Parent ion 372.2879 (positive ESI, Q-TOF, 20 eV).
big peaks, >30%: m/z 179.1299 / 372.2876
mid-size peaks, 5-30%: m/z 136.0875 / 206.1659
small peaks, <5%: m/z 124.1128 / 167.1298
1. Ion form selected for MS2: [M+H]+
2. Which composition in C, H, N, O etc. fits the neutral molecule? C20H33N7
3. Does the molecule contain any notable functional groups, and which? tertiary amine; piperidine; pyrazole
4. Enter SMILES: CCN1CCCC(CN(C)Cc2nnc(C3CC3)n2C)C1c1cnn(C)c1
